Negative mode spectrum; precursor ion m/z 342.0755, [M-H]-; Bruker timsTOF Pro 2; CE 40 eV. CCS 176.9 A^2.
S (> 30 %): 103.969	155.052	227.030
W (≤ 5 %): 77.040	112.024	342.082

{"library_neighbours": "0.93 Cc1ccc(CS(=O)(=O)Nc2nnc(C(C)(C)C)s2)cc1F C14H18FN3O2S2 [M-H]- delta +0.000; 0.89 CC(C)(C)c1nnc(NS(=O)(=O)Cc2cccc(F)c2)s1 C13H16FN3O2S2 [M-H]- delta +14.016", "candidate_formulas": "C14H18FN3O2S2 (+1.0 ppm), C14H18NO7P (+2.0 ppm), C17H9N7O2 (+2.9 ppm); 89 CHNOPSFCl formulas within 10 ppm", "formula": "C14H18FN3O2S2", "rdbe": "7", "smiles": "Cc1ccc(CS(=O)(=O)Nc2nnc(C(C)(C)C)s2)c(F)c1"}
